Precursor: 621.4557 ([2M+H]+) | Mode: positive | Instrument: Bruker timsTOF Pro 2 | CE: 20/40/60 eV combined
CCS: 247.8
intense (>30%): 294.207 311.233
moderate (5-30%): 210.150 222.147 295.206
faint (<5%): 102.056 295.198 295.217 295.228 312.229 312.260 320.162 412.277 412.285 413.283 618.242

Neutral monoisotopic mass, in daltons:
310.2256
What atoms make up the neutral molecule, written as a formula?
C17H30N2O3
Translate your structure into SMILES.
NC1CC2CCCC(C1)C2NC(=O)CCOC1CCOCC1
